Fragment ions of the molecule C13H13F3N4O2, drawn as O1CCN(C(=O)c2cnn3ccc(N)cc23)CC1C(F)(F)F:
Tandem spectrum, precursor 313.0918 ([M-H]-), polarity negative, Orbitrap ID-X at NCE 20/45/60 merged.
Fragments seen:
313.0917 (100) C13H12F3N4O2- | 132.0561 (38) C7H6N3- | 68.9952 (26) CF3- | 158.0354 (9) C8H4N3O- | 131.0482 (4) C7H5N3- | 243.0883 (3) C12H11N4O2- | 84.0449 (3) C4H6NO- | 253.0726 (3) C13H9N4O2- | 225.0778 (3) C12H9N4O- | 90.9998 (2) C3HF2O- | 115.0300 (2) C7H3N2- | 66.0346 (2) C4H4N-
